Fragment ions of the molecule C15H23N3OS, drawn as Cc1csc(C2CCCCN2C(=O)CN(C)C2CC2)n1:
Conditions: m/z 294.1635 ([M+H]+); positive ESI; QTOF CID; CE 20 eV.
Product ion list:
84.0808 [84] C5H10N+, 86.0965 [3] C5H12N+, 112.0760 [100] C6H10NO+, 183.0956 [5] C9H15N2S+, 195.0957 [6] C10H15N2S+, 223.0906 [34] C11H15N2OS+, 225.0887 [2], 294.1640 [82] C15H24N3OS+
